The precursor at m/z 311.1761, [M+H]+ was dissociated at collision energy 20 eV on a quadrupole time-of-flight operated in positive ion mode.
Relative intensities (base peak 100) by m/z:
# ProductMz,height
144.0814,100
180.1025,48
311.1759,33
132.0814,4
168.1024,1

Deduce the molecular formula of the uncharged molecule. C19H22N2O2
Identify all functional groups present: alcohol, secondary amine, benzene ring, indole
Enter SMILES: OC(CNCCc1c[nH]c2ccccc12)COc1ccccc1
